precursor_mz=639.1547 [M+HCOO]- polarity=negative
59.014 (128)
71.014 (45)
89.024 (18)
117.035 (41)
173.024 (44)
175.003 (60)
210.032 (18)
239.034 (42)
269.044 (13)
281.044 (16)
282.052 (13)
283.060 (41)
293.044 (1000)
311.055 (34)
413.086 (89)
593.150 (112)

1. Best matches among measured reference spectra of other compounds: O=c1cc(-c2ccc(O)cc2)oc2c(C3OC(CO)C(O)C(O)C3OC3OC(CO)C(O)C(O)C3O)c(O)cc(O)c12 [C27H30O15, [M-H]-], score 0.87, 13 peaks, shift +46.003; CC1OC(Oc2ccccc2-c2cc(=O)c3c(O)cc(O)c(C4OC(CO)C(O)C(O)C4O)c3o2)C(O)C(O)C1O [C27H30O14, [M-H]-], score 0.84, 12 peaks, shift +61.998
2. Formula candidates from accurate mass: C33H33ClFO3PS (+0.7 ppm), C24H33ClFN2O10P (+3.3 ppm), C27H30O15 (-3.3 ppm); 450 CHNOPSFCl formulas within 5 ppm
3. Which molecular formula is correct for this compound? C27H30O15
4. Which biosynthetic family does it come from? Shikimates and Phenylpropanoids > Flavonoids > Flavones
5. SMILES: O=c1cc(-c2ccc(O)cc2)oc2c(C3OC(CO)C(O)C(O)C3O)c(O)c(C3OC(CO)C(O)C(O)C3O)c(O)c12
6. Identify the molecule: Vicenin 2
7. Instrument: Orbitrap ID-X, MSn scans merged into one pseudo-MS2
8. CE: merged NCE 15/20/40/60
